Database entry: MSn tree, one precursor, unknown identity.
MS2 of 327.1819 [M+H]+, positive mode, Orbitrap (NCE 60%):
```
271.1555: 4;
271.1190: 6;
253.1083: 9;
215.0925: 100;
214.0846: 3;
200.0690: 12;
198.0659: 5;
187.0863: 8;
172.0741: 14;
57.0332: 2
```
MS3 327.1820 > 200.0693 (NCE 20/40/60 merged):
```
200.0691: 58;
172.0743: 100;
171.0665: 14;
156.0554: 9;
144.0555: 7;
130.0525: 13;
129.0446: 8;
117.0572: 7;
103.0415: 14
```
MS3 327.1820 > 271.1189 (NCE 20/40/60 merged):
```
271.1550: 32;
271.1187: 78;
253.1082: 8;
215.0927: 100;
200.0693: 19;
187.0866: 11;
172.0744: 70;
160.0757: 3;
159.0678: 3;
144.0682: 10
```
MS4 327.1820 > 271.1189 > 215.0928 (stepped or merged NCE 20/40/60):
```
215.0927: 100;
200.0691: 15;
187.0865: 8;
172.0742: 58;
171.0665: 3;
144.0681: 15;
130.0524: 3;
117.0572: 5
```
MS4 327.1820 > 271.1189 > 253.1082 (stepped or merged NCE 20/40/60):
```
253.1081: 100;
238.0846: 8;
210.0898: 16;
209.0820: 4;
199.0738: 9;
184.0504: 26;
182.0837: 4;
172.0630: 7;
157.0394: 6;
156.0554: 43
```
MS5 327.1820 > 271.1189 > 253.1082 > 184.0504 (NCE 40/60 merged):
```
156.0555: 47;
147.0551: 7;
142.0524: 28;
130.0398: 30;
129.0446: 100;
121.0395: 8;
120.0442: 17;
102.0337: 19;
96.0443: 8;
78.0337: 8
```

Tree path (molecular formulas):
C18H23N4O2+ -(C4H8)-> C14H15N4O2+ -(C3H4O)-> C11H11N4O+
C18H23N4O2+ -(C4H8)-> C14H15N4O2+ -(H2O)-> C14H13N4O+
1. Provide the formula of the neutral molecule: C18H22N4O2
2. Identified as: N-(1-isobutyl-6-methoxy-1H-pyrazolo[3,4-b]quinolin-3-yl)propanamide
3. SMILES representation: c12cc(OC)ccc1nc1c(c2)c(NC(=O)CC)nn1CC(C)C
